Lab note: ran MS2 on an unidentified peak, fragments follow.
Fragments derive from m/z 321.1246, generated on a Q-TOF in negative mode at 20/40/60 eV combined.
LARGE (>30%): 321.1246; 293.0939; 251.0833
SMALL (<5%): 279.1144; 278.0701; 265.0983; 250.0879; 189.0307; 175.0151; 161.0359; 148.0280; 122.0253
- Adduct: [M-H]-
- Molecule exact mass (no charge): 322.1317
- Proposed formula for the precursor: C19H17N2O3-
- Fragment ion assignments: 293.0939 C17H13N2O3-, 279.1144 C17H15N2O2-, 265.0983 C16H13N2O2-, 251.0833 C15H11N2O2-, 175.0151 C8H3N2O3-
- Looking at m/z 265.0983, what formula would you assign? C16H13N2O2-
- Losses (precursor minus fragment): C2H4 (ethylene) to 293.0939
- Empirical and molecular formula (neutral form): C19H18N2O3
- Index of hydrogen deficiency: 12
- Which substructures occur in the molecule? amide; lactam; benzene ring
- Tentative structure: O=C1COc2cc(NC(=O)c3ccc(C4CCC4)cc3)ccc2N1
- Known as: 4-cyclobutyl-N-(3-oxo-3,4-dihydro-2H-1,4-benzoxazin-7-yl)benzamide
